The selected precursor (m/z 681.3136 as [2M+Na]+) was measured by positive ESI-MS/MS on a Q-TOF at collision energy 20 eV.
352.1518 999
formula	C19H23NO4
fragments	352.1518 C19H23NNaO4+
rdbe	9
